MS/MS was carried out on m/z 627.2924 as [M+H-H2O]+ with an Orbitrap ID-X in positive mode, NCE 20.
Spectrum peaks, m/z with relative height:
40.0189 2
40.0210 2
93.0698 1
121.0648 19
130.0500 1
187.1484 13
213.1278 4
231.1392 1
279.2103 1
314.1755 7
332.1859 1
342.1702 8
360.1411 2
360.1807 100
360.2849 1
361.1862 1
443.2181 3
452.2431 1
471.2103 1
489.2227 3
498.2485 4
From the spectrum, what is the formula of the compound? C33H44N2O11
Resolved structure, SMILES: CC=CC=CC=CC(=O)OC1C(NC(CCC(=O)O)C(=O)O)C2=C(C(=O)N(C(CCC(=O)O)C(=O)O)C2)C2(C)CCCC(C)(C)C12
